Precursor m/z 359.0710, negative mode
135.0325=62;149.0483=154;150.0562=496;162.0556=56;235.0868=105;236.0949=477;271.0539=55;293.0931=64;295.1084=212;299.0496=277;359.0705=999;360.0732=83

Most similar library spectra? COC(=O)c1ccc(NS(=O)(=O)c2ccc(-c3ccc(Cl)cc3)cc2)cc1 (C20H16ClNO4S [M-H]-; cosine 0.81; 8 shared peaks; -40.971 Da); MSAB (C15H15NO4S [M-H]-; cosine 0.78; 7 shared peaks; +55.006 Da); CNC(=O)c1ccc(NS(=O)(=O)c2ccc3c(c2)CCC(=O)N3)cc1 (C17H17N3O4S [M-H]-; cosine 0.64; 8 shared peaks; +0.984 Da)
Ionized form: [M-H]-
Candidate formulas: C16H22FO2PS2 (0.0 ppm), C17H16N2O5S (+0.8 ppm), C13H16N2O10 (-6.2 ppm), C13H7F3N10 (-6.8 ppm); 137 CHNOPSFCl formulas within 10 ppm
Which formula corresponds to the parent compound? C17H16N2O5S
Interpreted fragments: 299.0496 C15H11N2O3S-; 271.0539 C14H11N2O2S-; 150.0562 C8H8NO2-; 149.0483 C8H7NO2-; 135.0325 C7H5NO2-
State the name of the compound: methyl 3-(2-oxo-1,2,3,4-tetrahydroquinoline-6-sulfonamido)benzoate
Which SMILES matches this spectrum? COC(=O)c1cccc(NS(=O)(=O)c2ccc3c(c2)CCC(=O)N3)c1
MS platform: Bruker timsTOF Pro 2
Which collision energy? 40 eV
CCS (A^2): 185.8
